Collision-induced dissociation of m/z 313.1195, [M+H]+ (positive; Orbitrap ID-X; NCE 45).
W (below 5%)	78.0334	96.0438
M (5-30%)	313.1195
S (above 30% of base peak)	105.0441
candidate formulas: C18H12N6 (-0.4 ppm), C14H23ClF2OS (-1.3 ppm), C10H22ClN4O3P (+1.3 ppm), C10H16N8O2S (+1.7 ppm), C17H16N2O4 (+3.9 ppm); 25 CHNOPSFCl formulas within 5 ppm
formula: C18H12N6
smiles: c1ccc(-c2nc(-c3ccccn3)nc(-c3ccccn3)n2)nc1
